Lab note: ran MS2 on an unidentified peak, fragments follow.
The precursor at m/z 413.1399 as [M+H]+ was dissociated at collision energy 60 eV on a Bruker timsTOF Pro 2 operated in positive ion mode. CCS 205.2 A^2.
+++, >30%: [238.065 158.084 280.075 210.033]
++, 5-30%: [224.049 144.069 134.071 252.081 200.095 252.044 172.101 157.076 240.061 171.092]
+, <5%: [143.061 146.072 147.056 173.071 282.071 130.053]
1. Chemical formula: C19H20N6O3S
2. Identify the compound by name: N-(1H-1,3-benzodiazol-2-yl)-3-(1-ethyl-5-sulfamoyl-1H-1,3-benzodiazol-2-yl)propanamide
3. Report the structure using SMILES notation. CCn1c(CCC(=O)Nc2nc3ccccc3[nH]2)nc2cc(S(N)(=O)=O)ccc21
